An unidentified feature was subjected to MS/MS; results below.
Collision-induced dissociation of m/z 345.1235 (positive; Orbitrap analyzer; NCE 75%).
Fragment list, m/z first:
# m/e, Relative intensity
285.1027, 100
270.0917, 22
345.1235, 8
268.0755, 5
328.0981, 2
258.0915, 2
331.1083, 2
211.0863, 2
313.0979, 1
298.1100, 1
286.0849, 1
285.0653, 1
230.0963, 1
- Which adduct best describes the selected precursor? [M+H]+
- Give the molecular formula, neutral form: C21H16N2O3
- To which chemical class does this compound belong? Organoheterocyclic compounds > Benzopyrans > 1-benzopyrans
- Canonical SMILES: COC(=O)c1ccccc1-c1c2ccc(=N)cc-2oc2cc(N)ccc12
- Any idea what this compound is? Rhodamine 123 free base
